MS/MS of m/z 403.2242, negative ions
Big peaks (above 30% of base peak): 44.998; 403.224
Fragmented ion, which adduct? [M+Cl]-. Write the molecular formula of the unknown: C21H36O5. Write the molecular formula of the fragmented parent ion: C21H36ClO5-. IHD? 4. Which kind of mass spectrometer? Orbitrap ID-X. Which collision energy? NCE 20%.
